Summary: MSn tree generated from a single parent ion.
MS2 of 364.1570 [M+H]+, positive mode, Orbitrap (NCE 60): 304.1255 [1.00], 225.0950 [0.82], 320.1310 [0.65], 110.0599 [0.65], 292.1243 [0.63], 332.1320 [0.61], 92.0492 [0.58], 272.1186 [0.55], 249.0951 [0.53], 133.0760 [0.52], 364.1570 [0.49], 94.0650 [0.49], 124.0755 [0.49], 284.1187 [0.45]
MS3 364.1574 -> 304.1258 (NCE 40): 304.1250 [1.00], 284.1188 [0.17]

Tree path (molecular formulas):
C20H19FN5O+ -(CH4N2O)-> C19H15FN3+
Formula: C20H18FN5O
Smiles: Cc1cccc(-c2[nH]ncc2-c2ccc(F)c(-c3cnn(CCO)c3)c2)n1
